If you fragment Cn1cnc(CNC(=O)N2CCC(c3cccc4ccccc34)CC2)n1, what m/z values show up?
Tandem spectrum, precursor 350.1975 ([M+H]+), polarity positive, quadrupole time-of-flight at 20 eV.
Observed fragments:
major: 139.0621	212.1439	238.1232	350.1984. moderate: 96.0564. minor: 195.1174	210.0920	220.1129.
Ion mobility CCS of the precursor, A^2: 193.4
